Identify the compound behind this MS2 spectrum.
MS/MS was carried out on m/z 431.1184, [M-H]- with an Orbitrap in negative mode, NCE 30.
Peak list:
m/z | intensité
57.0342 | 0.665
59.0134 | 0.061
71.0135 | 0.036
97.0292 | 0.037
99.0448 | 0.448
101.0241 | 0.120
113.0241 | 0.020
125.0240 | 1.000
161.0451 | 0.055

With [M-H]- as the ion type, we get M = 431.1184 + 1.0073 = 432.1257.
Candidates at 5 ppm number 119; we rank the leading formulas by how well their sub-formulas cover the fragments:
C17H19F3N4O6 0.0 ppm, 100%
C15H16N10O6 +0.6 ppm, 100%
C18H24O12 -2.5 ppm, 100%
Rather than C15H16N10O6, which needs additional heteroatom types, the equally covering C18H24O12 is selected (-2.5 ppm, RDBE 7).
Explaining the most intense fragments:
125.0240 C6H5O3-, loss of C12H18O9
101.0241 C4H5O3-, loss of C14H18O9
99.0448 C5H7O2-, loss of C13H16O10
59.0134 C2H3O2-, loss of C16H20O10; acetate or sugar cross-ring ion
57.0342 C3H5O-, loss of C15H18O11
Matched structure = Licoagroside B, C18H24O12, Cc1occc(=O)c1OC1OC(COC(=O)CC(C)(O)CC(=O)O)C(O)C(O)C1O
So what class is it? Lipids and lipid-like molecules / Saccharolipids
Which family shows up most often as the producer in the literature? Fabaceae
